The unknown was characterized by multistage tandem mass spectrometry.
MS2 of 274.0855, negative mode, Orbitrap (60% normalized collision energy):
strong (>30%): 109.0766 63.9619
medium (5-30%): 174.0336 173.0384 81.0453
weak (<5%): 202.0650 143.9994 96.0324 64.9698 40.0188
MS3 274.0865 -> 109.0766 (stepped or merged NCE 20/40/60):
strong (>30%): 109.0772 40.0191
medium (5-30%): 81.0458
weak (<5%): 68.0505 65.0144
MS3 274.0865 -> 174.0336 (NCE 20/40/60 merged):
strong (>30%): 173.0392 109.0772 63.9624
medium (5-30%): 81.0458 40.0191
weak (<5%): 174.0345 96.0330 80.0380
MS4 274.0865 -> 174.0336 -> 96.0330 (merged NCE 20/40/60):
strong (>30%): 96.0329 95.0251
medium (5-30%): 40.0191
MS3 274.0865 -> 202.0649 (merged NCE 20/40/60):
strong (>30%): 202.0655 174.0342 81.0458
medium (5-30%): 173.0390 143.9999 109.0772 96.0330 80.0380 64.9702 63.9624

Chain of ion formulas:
C10H16N3O4S- -(C4H7NO4S)-> C6H9N2-
C10H16N3O4S- -(C5H8O2)-> C5H8N3O2S-
C10H16N3O4S- -(C3H4O2)-> C7H12N3O2S-
{"adduct": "[M-H]-", "formula": "C10H17N3O4S", "smiles": "CCn1cc(S(=O)(=O)N(C)C(C)C(=O)O)nc1C"}
